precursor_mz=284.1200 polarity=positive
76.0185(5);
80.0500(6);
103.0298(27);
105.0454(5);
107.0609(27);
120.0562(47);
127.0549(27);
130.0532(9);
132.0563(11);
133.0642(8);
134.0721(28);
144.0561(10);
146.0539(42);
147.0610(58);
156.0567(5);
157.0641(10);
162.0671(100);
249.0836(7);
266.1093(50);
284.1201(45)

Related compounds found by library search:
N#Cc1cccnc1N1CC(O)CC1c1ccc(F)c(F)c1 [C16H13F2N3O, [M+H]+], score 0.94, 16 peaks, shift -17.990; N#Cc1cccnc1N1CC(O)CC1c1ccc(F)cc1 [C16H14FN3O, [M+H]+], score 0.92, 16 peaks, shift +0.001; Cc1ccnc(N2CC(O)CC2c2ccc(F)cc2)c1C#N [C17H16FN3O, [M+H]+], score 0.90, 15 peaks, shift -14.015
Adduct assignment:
[M+H]+
Top-ranked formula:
C16H14FN3O
Fragment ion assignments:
266.1093 C16H13FN3+; 162.0671 C8H8N3O+; 147.0610 C10H8F+
Deduced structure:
N#Cc1cccnc1N1CC(O)CC1c1cccc(F)c1
Instrument:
Bruker timsTOF Pro 2
CE:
20/40/60 eV combined
CCS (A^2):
163.4
